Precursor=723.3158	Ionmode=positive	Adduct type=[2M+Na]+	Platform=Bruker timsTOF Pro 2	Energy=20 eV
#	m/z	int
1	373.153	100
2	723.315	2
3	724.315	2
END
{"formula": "C21H22N2O3"}
